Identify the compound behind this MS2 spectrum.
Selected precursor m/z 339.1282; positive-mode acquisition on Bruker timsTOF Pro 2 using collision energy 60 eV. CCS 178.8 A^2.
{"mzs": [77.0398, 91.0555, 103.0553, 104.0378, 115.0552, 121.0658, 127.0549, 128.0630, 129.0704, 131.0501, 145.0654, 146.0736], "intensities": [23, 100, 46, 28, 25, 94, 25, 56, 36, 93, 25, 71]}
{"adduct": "[M+H]+", "precursor_ion": "C18H19N4OS+", "fragments": "131.0501 C9H7O+, 129.0704 C10H9+, 128.0630 C10H8+, 127.0549 C10H7+, 121.0658 C8H9O+, 115.0552 C9H7+, 103.0553 C8H7+, 91.0555 C7H7+", "diagnostic_ions": "91.0555 = benzyl/tropylium, 77.0398 = phenyl", "formula": "C18H18N4OS", "rdbe": "12", "groups": "methoxy; benzene ring; pyridine; pyrrolidine", "smiles": "COc1ccc(C2CCCN2c2nnc(-c3ccccn3)s2)cc1"}
